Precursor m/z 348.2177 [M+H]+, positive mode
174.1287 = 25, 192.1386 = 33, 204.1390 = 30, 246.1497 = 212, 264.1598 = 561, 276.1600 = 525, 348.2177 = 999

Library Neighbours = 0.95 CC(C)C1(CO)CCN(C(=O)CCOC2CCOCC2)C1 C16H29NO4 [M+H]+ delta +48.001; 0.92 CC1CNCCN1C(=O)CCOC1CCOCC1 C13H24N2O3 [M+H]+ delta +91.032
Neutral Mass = 347.2097
Candidate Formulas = C17H30FNO5 (-1.1 ppm), C20H29NO4 (+2.2 ppm), C15H30ClN5O2 (+4.7 ppm), C16H31FN3O2P (-9.7 ppm); 22 CHNOPSFCl formulas within 10 ppm
Formula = C20H29NO4
Fragments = 276.1600 C16H22NO3+, 264.1598 C15H22NO3+, 246.1497 C15H20NO2+, 192.1386 C12H18NO+
Smiles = O=C(CCOC1CCOCC1)N1CCC(c2ccccc2)C(CO)C1
Instrument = Bruker timsTOF Pro 2
Collision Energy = 20 eV
Ccs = 189.5
